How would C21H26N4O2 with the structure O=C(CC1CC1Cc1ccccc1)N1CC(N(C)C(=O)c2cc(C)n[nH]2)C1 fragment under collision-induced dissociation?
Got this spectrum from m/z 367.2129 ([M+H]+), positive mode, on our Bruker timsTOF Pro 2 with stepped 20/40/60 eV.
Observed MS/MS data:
m/z 70.0654 <6>  91.0543 <38>  109.0398 <55>  117.0698 <3>  122.0716 <5>  129.0701 <2>  131.0857 <8>  135.0555 <10>  140.0821 <6>  145.1015 <3>  164.0822 <5>  178.0981 <12>  195.1244 <24>  196.1123 <14>  221.1034 <3>  367.2131 <100>
CCS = 186.4
